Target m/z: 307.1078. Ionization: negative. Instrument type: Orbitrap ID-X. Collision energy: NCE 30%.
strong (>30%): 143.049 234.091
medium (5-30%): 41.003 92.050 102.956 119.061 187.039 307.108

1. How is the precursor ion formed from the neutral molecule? [M-H]-
2. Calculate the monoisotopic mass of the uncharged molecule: 308.1161
3. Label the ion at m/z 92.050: C6H6N-
4. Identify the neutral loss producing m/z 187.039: C7H8N2
5. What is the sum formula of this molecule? C18H16N2O3
6. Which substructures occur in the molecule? carboxylic acid; secondary amine; benzene ring; pyridine; furan
7. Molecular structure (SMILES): O=C(O)c1cccc(-c2ccc(CNCc3cccnc3)o2)c1
8. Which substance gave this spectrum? 3-(5-{[(3-pyridylmethyl)amino]methyl}-2-furyl)benzoic acid
